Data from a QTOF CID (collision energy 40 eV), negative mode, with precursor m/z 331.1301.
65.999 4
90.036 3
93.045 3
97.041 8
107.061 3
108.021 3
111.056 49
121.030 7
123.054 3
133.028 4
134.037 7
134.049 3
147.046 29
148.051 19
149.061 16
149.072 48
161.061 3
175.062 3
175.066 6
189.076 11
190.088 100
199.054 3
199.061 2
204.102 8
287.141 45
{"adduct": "[M-H]-", "formula": "C17H20N2O5", "neutral_losses": "CO2 (carbon dioxide) to 287.141", "smiles": "COc1ccc(C2CCCN2Cc2nc(C(=O)O)co2)c(OC)c1", "name": "2-{[2-(2,4-dimethoxyphenyl)pyrrolidin-1-yl]methyl}-1,3-oxazole-4-carboxylic acid"}
